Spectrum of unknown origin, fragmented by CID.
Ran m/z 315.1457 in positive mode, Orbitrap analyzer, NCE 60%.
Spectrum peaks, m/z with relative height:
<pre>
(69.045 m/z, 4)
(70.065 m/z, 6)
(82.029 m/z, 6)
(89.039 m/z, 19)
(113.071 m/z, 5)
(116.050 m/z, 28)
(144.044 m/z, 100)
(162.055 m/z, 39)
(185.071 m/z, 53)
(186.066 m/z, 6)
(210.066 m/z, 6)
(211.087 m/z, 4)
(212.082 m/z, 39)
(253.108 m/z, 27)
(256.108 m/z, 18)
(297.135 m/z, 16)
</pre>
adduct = [M+H]+
formula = C16H18N4O3
smiles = Cc1cc(Nc2ccccc2C(=O)O)nc(N2CCOCC2)n1
